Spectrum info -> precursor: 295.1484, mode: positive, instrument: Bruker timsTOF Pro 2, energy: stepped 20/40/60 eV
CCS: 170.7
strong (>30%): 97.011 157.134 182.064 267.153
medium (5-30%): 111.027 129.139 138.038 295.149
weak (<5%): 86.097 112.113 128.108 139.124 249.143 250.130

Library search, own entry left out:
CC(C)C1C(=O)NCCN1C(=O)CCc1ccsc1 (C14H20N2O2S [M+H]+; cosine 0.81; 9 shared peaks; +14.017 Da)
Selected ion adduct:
[M+H]+
Theoretical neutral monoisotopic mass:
294.1402
Candidate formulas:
C12H23FN2O3S (-0.7 ppm), C12H20F6O (-2.4 ppm), C15H22N2O2S (+3.1 ppm), C14H24ClFO3 (+4.5 ppm), C12H26N2O2S2 (-8.3 ppm); 25 CHNOPSFCl formulas within 10 ppm
Anyone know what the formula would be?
C15H22N2O2S
Fragmentation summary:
267.153 C14H23N2OS+, 182.064 C9H12NOS+, 157.134 C8H17N2O+, 138.038 C7H8NS+, 129.139 C7H17N2+, 111.027 C6H7S+, 97.011 C5H5S+
Hydrogen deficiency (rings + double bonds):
6
Detected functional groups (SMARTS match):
amide, lactam, piperazine, thiophene
Canonical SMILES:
N1(C(=O)CCc2ccsc2)CCNC(=O)C1CC(C)C
